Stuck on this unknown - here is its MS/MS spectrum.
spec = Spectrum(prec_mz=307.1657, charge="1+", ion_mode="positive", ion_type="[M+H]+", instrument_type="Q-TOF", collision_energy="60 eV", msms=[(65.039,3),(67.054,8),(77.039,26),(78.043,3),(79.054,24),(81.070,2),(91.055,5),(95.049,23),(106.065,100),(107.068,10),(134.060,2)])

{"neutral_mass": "306.1580", "precursor_ion": "C16H23N2O4+", "fragments": "106.065 C7H8N+; 95.049 C6H7O+; 79.054 C6H7+; 77.039 C6H5+; 67.054 C5H7+", "formula": "C16H22N2O4", "rdbe": "7", "groups": "carboxylic acid, amide, pyridine", "smiles": "C1CC(C(CNC(=O)c2cc(CC)ccn2)C(=O)O)CCO1"}
